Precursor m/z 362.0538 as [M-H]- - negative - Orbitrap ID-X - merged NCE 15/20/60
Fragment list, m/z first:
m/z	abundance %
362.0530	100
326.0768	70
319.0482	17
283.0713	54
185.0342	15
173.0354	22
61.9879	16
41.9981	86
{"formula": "C16H14ClN3O5", "groups": "amide, imide, benzene ring", "smiles": "O=C(CCl)NCc1cccc2c1C(=O)N(C1CCC(=O)NC1=O)C2=O", "name": "TNF-alpha-IN-1"}
